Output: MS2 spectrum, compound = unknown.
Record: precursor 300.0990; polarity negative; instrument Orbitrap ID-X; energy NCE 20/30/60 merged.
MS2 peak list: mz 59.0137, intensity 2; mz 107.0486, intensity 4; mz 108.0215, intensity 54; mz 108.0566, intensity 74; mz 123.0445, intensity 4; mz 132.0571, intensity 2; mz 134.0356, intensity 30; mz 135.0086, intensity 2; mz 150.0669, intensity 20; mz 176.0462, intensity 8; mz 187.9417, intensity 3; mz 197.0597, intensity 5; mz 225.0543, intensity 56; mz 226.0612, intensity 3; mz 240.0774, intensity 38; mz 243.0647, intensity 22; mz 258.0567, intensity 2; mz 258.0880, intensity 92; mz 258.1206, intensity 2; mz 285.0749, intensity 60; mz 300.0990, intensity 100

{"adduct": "[M-H]-", "formula": "C15H15N3O4", "smiles": "COc1ccc(Oc2ncccc2NC(C)=O)c(C(N)=O)c1"}
